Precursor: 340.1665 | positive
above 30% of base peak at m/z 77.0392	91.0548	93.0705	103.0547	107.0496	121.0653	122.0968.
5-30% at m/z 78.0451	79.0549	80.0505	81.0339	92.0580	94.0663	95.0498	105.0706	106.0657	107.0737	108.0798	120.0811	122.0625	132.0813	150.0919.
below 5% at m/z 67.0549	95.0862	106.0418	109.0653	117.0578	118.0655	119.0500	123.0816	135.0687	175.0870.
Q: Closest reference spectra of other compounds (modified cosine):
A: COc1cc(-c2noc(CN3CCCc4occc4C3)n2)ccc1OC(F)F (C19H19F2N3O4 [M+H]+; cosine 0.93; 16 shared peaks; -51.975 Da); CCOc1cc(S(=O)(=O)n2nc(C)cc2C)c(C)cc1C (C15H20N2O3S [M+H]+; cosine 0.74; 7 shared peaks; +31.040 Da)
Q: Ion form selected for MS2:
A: [M+H]+
Q: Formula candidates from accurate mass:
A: C19H21N3O3 (+2.7 ppm), C14H27F2N3S2 (-6.6 ppm), C12H26FN5OS2 (+8.7 ppm); 45 CHNOPSFCl formulas within 10 ppm
Q: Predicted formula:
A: C19H21N3O3
Q: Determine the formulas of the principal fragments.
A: 121.0653 C8H9O+; 103.0547 C8H7+; 93.0705 C7H9+; 91.0548 C7H7+; 77.0392 C6H5+
Q: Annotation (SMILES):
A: COc1cc(-c2noc(CN3CCCc4occc4C3)n2)ccc1C
Q: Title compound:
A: 5-({4H,5H,6H,7H,8H-furo[3,2-c]azepin-5-yl}methyl)-3-(3-methoxy-4-methylphenyl)-1,2,4-oxadiazole
Q: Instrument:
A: Bruker timsTOF Pro 2
Q: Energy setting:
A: 60 eV
Q: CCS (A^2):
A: 189.6
